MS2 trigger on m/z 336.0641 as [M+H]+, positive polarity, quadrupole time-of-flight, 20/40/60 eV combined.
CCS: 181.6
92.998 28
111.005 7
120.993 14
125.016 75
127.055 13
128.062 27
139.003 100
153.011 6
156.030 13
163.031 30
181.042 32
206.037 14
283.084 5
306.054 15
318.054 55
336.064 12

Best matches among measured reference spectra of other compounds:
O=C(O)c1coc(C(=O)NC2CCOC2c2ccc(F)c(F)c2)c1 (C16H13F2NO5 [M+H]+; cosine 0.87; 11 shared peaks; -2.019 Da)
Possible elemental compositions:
C11H11F2N3O7 (+0.9 ppm), C12H15F2N3O2S2 (-1.6 ppm), C16H14ClNO5 (+2.3 ppm), C20H11F2NS (-3.6 ppm); 91 CHNOPSFCl formulas within 10 ppm
So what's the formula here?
C16H14ClNO5
Which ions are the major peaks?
318.054 C16H13ClNO4+; 181.042 C10H10ClO+; 163.031 C10H8Cl+; 139.003 C6H3O4+; 125.016 C7H6Cl+
Peaks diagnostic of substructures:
125.016 = chlorobenzyl
Top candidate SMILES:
O=C(O)c1coc(C(=O)NC2CCOC2c2ccc(Cl)cc2)c1
Title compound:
5-{[2-(4-chlorophenyl)oxolan-3-yl]carbamoyl}furan-3-carboxylic acid
